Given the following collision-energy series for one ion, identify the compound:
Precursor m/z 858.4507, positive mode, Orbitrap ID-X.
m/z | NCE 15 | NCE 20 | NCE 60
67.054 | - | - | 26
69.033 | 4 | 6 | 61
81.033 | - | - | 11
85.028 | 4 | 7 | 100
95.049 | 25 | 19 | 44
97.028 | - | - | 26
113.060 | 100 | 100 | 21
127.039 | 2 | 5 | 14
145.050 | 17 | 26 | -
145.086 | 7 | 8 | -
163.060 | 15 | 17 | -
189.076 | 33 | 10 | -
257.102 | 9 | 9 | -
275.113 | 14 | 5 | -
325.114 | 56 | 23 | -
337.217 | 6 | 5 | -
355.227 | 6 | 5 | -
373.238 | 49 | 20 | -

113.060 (C6H9O2+) dominates at low energy and 85.028 (C4H5O2+) at high energy.
- Adduct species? [M+NH4]+
- Best-fit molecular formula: C42H64O17
- Which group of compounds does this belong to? Steroids and steroid derivatives / Steroidal glycosides
- Compound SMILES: COC1CC(OC2CCC3(C)C(=CCC4C3CCC3(C)C(C5=CC(=O)OC5)CCC43O)C2)OC(C)C1OC1OC(COC2OC(CO)C(O)C(O)C2O)C(O)C(O)C1O
